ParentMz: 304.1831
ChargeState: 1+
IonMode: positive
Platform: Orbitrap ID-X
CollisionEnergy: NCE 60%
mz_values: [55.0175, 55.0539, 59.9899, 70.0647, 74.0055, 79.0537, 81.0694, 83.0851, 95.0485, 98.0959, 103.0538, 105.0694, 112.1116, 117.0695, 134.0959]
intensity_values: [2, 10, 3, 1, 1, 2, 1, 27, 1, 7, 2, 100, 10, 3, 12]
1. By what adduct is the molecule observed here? [M+H]+
2. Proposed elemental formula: C17H25N3S
3. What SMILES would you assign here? c1(CCN2CNC(=S)N(C3CCCCC3)C2)ccccc1
